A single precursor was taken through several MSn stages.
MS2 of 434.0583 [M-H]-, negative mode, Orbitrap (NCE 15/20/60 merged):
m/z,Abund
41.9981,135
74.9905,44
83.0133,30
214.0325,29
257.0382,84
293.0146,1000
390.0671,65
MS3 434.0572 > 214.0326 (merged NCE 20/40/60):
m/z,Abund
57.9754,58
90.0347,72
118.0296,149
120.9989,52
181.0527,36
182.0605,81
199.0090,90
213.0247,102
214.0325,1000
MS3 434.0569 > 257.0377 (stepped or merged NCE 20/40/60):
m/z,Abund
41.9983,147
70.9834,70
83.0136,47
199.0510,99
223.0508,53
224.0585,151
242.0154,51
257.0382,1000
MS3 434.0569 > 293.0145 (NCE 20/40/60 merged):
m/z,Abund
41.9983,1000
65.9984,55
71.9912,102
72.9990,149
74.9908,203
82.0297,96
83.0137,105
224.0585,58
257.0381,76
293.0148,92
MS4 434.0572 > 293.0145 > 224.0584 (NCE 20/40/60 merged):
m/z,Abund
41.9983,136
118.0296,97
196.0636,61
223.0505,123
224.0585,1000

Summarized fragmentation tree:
C19H17ClN3O5S- -(C6H7NO3)-> C13H10ClN2O2S- -(ClH2S)-> C13H8N2O2-
Molecular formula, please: C19H18ClN3O5S. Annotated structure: Cc1onc(-c2ccccc2Cl)c1C(=O)NC1C(=O)N2C1SC(C)(C)C2C(=O)O. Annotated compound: cloxacillin.
